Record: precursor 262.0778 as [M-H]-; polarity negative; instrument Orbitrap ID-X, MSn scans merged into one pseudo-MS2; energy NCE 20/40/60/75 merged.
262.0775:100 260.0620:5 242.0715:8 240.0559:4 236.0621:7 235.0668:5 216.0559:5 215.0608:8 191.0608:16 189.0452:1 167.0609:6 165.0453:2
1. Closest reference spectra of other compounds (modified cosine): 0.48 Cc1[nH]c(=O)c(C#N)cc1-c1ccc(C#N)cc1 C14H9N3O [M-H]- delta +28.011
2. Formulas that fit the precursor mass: C8H14FN5O2S (-0.6 ppm), C9H18N3O2PS (-2.5 ppm), C16H10FN3 (-3.0 ppm), C11H19ClNO2P (+3.4 ppm), C11H13N5OS (+3.8 ppm); 10 CHNOPSFCl formulas within 5 ppm
3. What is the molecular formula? C16H10FN3
4. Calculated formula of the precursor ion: C16H9FN3-
5. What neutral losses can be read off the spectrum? FH (hydrogen fluoride) to 242.0715
6. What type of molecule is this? Organoheterocyclic compounds > Indoles and derivatives > Pyridoindoles
7. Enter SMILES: Fc1ccc(-c2ccc3c(c2)[nH]c2ccncc23)cn1
